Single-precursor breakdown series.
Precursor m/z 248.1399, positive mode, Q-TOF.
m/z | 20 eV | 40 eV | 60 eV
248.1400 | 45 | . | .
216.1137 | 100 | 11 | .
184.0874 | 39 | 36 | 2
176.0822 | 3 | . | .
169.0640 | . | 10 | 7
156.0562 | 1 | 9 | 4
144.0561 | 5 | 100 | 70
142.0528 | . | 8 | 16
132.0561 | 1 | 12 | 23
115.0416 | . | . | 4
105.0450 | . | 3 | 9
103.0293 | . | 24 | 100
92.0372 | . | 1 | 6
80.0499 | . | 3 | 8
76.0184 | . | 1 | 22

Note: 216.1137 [C12H14N3O+] is the top peak at low CE, replaced by 103.0293 [C6H3N2+] once the energy is high.
Question: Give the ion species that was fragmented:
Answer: [M+H]+
Question: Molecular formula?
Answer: C13H17N3O2
Question: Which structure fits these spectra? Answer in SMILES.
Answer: COCC1CC(OC)CN1c1ccc(C#N)cn1
